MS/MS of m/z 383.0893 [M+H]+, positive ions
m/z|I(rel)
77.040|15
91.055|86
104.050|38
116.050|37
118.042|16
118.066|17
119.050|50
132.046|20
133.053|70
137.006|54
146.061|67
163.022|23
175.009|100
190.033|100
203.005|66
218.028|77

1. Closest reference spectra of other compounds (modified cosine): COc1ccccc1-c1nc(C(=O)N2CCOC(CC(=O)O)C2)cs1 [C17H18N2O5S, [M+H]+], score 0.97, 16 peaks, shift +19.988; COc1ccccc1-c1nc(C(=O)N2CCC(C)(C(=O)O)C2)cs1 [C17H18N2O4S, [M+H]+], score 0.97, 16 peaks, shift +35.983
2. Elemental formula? C20H18N2O2S2
3. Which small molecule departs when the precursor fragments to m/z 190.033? C10H11NOS
4. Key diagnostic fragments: 77.040 = phenyl
5. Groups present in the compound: amide; methoxy; thioether; benzene ring; thiazole
6. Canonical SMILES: s1cc(C(=O)N2c3ccccc3SCC2C)nc1-c1ccccc1OC
7. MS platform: Bruker timsTOF Pro 2
8. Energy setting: 60 eV
9. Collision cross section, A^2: 187.8
